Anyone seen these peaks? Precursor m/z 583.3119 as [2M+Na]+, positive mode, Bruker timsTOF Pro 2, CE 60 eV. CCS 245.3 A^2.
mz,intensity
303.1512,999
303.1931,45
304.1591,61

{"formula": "C15H24N2OS", "fragments": "303.1512 C15H24N2NaOS+"}
